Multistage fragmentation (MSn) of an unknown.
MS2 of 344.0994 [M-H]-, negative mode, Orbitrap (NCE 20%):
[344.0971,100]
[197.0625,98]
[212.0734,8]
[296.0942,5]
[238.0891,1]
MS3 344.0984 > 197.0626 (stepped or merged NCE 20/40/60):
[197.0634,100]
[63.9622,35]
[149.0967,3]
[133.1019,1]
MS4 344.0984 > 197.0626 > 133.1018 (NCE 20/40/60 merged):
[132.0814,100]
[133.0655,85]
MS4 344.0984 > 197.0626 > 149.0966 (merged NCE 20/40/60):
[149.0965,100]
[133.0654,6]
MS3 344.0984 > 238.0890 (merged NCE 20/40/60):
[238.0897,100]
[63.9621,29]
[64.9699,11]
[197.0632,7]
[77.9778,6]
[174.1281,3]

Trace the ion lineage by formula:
C15H22NO4S2- -(C5H9NO2S)-> C10H13O2S- -(O2S)-> C10H13-
C15H22NO4S2- -(C5H9NO2S)-> C10H13O2S- -(OS)-> C10H13O-
Which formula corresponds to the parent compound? C15H23NO4S2. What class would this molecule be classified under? Organic acids and derivatives > Carboxylic acids and derivatives > Amino acids, peptides, and analogues. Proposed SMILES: CSCCC(NS(=O)(=O)c1ccc(C(C)(C)C)cc1)C(=O)O.
